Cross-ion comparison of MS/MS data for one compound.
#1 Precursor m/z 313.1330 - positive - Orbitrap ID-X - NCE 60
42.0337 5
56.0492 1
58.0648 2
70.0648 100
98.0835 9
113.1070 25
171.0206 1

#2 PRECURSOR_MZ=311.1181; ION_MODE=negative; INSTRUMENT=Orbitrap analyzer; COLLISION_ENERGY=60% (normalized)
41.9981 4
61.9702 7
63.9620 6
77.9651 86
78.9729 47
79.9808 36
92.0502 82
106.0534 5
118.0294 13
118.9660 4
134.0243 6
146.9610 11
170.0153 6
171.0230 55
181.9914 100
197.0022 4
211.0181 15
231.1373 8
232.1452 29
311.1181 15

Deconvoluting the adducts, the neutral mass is 312.1257 from 313.1330 as [M+H]+, 312.1254 from 311.1181 as [M-H]-.
Neutral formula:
C13H20N4O3S
Give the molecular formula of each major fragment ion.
from the [M+H]+ precursor, 113.1070 C6H13N2+; 98.0835 C5H10N2+; 70.0648 C4H8N+; 42.0337 C2H4N+
Best-matching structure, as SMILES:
CN1CCN(CC(=O)Nc2ccc(S(N)(=O)=O)cc2)CC1
Identify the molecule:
2-(4-methylpiperazin-1-yl)-N-(4-sulfamoylphenyl)acetamide
